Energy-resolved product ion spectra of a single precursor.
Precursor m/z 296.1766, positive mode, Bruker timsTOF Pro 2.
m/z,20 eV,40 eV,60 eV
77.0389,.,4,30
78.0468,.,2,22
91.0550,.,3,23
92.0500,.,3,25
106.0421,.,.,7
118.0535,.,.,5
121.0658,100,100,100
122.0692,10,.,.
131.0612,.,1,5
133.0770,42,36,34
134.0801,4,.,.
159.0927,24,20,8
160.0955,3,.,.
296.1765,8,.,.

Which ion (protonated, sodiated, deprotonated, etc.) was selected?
[M+H]+
Deduce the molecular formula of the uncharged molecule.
C18H21N3O
SMILES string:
COc1ccc(CNC(C)c2nc3ccccc3n2C)cc1
